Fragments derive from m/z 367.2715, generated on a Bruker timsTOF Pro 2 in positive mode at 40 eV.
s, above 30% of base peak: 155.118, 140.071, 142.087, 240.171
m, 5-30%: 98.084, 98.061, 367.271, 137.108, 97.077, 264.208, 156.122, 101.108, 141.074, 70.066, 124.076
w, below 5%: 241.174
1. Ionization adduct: [M+H]+
2. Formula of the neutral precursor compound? C19H34N4O3
3. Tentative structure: O=C(CN1CCN(CC(O)CN2CCCC2=O)CC1)N1CCCCCC1
